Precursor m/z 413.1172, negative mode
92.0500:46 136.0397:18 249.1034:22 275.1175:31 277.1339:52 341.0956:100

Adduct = [M-H]-
Candidate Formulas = C11H20F2N8O5S (-0.2 ppm), C21H22N2O5S (-1.1 ppm), C21H28ClFOS2 (-2.3 ppm), C10H24ClN10O2PS (+3.4 ppm), C22H18N6OS (-4.4 ppm); 107 CHNOPSFCl formulas within 5 ppm
Formula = C21H22N2O5S
Fragments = 341.0956 C18H17N2O3S-, 92.0500 C6H6N-
Groups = ester, lactam, aniline nitrogen, sulfonamide, benzene ring
Smiles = C1Cc2cc(S(=O)(=O)Nc3ccccc3C(=O)OCC)cc3c2N(C1)C(=O)CC3
Instrument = Orbitrap ID-X
Collision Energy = NCE 60
